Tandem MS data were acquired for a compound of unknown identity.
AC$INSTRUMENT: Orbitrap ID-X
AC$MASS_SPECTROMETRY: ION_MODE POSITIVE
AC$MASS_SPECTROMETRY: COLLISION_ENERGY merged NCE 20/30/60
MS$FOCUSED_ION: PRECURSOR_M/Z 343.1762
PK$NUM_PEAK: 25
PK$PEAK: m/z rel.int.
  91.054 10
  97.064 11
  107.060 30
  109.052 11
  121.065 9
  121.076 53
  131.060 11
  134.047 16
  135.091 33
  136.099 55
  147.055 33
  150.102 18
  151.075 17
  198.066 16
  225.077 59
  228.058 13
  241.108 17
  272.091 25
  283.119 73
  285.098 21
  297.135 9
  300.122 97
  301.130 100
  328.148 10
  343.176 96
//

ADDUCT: [M+H]+
FORMULA: C18H22N4O3
SMILES: CCN(c1ccc(NC(=O)c2cnc(C(=O)OC)cn2)cc1)C(C)C
